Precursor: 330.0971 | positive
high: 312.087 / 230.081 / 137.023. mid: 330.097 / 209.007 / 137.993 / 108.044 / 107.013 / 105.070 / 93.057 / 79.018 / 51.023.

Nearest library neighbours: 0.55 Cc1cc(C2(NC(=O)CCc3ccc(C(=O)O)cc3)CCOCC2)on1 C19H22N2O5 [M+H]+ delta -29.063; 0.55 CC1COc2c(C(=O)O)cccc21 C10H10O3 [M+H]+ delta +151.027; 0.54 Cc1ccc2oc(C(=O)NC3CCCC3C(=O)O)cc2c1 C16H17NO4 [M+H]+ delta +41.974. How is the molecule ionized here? [M+H]+. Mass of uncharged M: 329.0899. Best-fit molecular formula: C17H15NO6. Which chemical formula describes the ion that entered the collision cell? C17H16NO6+. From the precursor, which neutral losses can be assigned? H2O (water) to 312.087. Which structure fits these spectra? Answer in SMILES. O=C(O)CCC(=O)Nc1ccc(Oc2ccc3c(c2)OCO3)cc1. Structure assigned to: 4-[4-(1,3-benzodioxol-5-yloxy)anilino]-4-oxobutanoic acid. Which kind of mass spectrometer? Orbitrap ID-X, MSn scans merged into one pseudo-MS2. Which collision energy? merged NCE 15/20/30/40/60.
